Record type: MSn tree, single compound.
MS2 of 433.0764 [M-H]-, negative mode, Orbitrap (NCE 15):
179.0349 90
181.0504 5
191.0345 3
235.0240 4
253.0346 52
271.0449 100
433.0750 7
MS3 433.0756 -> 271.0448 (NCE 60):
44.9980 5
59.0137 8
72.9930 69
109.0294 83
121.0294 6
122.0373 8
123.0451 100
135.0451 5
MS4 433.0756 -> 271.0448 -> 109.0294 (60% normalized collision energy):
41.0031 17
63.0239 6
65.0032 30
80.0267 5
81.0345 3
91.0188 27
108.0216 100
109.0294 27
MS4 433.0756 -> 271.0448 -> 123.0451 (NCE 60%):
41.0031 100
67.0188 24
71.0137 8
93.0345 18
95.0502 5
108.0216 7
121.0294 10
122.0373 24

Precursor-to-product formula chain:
C20H17O11- -(C9H6O3)-> C11H11O8- -(C5H6O6)-> C6H5O2-
C20H17O11- -(C9H6O3)-> C11H11O8- -(C4H4O6)-> C7H7O2-
1. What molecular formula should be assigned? C20H18O11
2. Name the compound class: Phenylpropanoids and polyketides > Cinnamic acids and derivatives > Hydroxycinnamic acids and derivatives
3. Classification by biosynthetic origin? Shikimates and Phenylpropanoids; Phenylpropanoids (C6-C3); Cinnamic acids and derivatives
4. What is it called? Fukinolic acid
5. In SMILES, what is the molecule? O=C(C=Cc1ccc(O)c(O)c1)OC(C(=O)O)C(O)(Cc1ccc(O)c(O)c1)C(=O)O
